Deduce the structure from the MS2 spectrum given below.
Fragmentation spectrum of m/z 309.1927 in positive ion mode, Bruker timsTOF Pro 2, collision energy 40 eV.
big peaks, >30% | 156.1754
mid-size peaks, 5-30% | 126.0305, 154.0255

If [M+H]+ is correct, the neutral compound is 309.1927 - 1.0073 = 308.1854 Da.
15 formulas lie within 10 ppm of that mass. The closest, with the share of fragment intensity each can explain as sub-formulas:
C12H25FN4O4 -1.8 ppm, 100%
C15H24N4O3 +1.9 ppm, 100%
C13H26F2N4S +2.6 ppm, 100%
Parsimony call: C15H24N4O3 (+1.9 ppm, RDBE 6) beats C12H25FN4O4, which covers the fragments equally but needs more heteroatom kinds.
Candidate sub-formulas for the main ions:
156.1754 C10H22N+, loss of C5H3N3O3
154.0255 C5H4N3O3+, loss of C10H21N
126.0305 C4H4N3O2+, loss of C11H21NO
All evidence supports C15H24N4O3 with the connectivity CC(C)CCC1CCN(C(=O)c2[nH]c(=O)[nH]c(=O)c2N)CC1.
